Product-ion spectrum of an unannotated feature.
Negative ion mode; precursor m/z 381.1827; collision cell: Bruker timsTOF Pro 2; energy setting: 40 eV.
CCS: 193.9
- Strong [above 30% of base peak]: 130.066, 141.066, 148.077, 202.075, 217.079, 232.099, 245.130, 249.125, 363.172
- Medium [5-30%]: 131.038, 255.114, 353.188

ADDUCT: [M-H]-
NEUTRAL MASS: 382.1893
PRECURSOR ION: C22H25N2O4-
FORMULA: C22H26N2O4
RDBE: 11
SMILES: COc1ccccc1C(=O)NC(C(=O)NC1c2ccccc2CC1O)C(C)C
